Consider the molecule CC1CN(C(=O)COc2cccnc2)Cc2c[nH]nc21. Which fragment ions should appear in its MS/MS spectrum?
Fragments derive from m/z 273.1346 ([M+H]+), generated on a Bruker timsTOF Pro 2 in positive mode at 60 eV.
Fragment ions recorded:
Dominant at m/z 136.087 [C7H10N3+] 121.077 [C7H9N2+] 120.057 [C6H6N3+] 92.050 [C6H6N+].
Intermediate at m/z 136.101 [C8H12N2+] 135.091 [C8H11N2+] 134.071 [C7H8N3+] 121.065 119.061 [C7H7N2+] 109.077 [C6H9N2+] 107.061 [C6H7N2+] 107.049 106.053 [C6H6N2+] 104.050 [C7H6N+] 95.061 [C5H7N2+] 94.066 [C6H8N+] 90.035 [C6H4N+] 82.067 [C5H8N+] 81.046 [C4H5N2+] 80.050 [C5H6N+].
